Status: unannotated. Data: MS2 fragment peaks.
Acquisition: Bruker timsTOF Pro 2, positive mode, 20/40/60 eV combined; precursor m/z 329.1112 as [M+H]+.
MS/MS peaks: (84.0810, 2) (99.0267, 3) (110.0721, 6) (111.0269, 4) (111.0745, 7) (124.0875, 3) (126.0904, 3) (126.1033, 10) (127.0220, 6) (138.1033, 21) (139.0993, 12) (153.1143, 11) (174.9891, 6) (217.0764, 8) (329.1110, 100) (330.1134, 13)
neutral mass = 328.1028
precursor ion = C13H21N4O2S2+
fragments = 217.0764 C7H13N4O2S+, 174.9891 C6H7O2S2+, 153.1143 C7H13N4+, 139.0993 C6H11N4+, 138.1033 C7H12N3+, 126.1033 C6H12N3+, 111.0269 C6H7S+, 110.0721 C5H8N3+
formula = C13H20N4O2S2
rdbe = 6
groups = sulfonamide, thiophene
smiles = n1nc(CNS(=O)(=O)c2cc(C)c(C)s2)n(C)c1C(C)C
name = 4,5-dimethyl-N-{[4-methyl-5-(propan-2-yl)-4H-1,2,4-triazol-3-yl]methyl}thiophene-2-sulfonamide
